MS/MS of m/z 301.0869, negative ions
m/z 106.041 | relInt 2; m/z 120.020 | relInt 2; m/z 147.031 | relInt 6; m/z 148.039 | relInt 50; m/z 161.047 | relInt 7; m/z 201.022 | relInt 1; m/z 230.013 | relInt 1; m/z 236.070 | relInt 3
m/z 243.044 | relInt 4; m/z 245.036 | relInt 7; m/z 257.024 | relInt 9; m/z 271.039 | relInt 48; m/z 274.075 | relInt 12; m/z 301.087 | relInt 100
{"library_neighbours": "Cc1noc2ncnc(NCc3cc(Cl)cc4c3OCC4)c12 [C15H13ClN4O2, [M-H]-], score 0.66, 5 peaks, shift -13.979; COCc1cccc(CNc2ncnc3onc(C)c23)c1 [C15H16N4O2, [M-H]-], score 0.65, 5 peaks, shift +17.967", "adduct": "[M-H]-", "candidate_formulas": "C10H12F2N6O3 (+0.9 ppm), C15H15ClN4O (+2.4 ppm), C9H16F2N2O7 (+5.4 ppm), C12H25Cl2O2P (-9.1 ppm); 57 CHNOPSFCl formulas within 10 ppm", "formula": "C15H15ClN4O", "fragments": "271.039 C13H8ClN4O-, 257.024 C12H6ClN4O-, 161.047 C7H5N4O-, 148.039 C6H4N4O-, 147.031 C6H3N4O-", "groups": "benzene ring, pyrimidine, aryl chloride", "name": "N-[1-(4-chlorophenyl)propyl]-3-methyl-[1,2]oxazolo[5,4-d]pyrimidin-4-amine", "smiles": "CCC(Nc1ncnc2onc(C)c12)c1ccc(Cl)cc1", "instrument": "Bruker timsTOF Pro 2", "collision_energy": "stepped 20/40/60 eV", "ccs": "171.1"}
